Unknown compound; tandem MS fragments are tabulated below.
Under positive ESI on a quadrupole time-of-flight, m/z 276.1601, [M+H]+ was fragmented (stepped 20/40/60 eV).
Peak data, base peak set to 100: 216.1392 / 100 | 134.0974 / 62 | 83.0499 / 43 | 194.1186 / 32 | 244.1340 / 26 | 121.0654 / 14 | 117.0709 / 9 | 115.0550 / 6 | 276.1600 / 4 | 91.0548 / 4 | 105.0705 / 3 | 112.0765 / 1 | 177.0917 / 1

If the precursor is [M+H]+, then M = 276.1601 - 1.0073 = 275.1528 Da.
The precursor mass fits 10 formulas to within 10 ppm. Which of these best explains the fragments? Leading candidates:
C16H21NO3 +2.5 ppm, 100%
C11H22ClN5O +5.6 ppm, 68%
C10H22N5O2P +6.2 ppm, 95%
C9H18FN7O2 +8.1 ppm, 95%
Of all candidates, C16H21NO3 explains the product ions best (+2.5 ppm, RDBE 7).
Main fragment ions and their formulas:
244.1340 C15H18NO2+, loss of methanol (CH4O)
216.1392 C14H18NO+, loss of C2H4O2
194.1186 C11H16NO2+, loss of C5H6O
134.0974 C9H12N+, loss of C7H10O3
121.0654 C8H9O+, loss of C8H13NO2
117.0709 C9H9+, loss of C7H13NO3
83.0499 C5H7O+, loss of C11H15NO2
Putative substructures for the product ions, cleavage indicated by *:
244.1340 *C(=O)C(C)(CNC(=O)C1CC1C)c1ccccc1
216.1392 *C(C)(CNC(=O)C1CC1C)c1ccccc1
194.1186 *NCC(C)(C(=O)OC)c1ccccc1
134.0974 *NCC(*)(C)c1ccccc1
Compound: methyl 2-methyl-3-[(2-methylcyclopropyl)formamido]-2-phenylpropanoate. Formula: C16H21NO3. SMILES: COC(=O)C(C)(CNC(=O)C1CC1C)c1ccccc1.
